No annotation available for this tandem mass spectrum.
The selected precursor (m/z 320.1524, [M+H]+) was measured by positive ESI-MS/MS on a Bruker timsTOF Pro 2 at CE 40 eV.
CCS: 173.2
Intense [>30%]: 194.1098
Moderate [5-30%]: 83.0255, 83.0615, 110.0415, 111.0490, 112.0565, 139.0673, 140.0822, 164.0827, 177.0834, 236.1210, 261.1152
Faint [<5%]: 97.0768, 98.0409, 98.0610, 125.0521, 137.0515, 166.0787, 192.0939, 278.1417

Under [M+H]+, neutral M equals 320.1524 - 1.0073 = 319.1451 Da.
Got 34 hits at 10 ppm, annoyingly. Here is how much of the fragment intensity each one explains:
C12H19F2N5O3 -1.5 ppm, 87%
C15H18FN5O2 +2.1 ppm, 100%
C13H23FN3O3P -3.1 ppm, 87%
C10H21N7O3S +7.7 ppm, 95%
C13H17F4N5 +9.8 ppm, 90%
Alternative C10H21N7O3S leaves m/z 112.0565 unexplained; C15H18FN5O2 annotates it as C6H7FN+.
Formula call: C15H18FN5O2 | +2.1 ppm | RDBE 9
Annotated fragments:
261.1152 C13H14FN4O+, loss of C2H5NO
236.1210 C12H15FN3O+, loss of C3H4N2O
194.1098 C10H13FN3+, loss of C5H6N2O2
177.0834 C10H10FN2+, loss of C5H9N3O2
139.0673 C7H8FN2+, loss of C8H11N3O2
112.0565 C6H7FN+, loss of C9H12N4O2
110.0415 C6H5FN+, loss of C9H14N4O2
Fragment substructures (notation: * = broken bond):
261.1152 *C1(c2nc(C)no2)CCN(Cc2ccncc2F)C1
236.1210 *C1(NC(C)=O)CCN(Cc2ccncc2F)C1
194.1098 *NC1(*)CCN(Cc2ccncc2F)C1
177.0834 *C1(*)CCN(Cc2ccncc2F)C1
Identified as CC(=O)NC1(c2nc(C)no2)CCN(Cc2ccncc2F)C1 (molecular formula C15H18FN5O2).
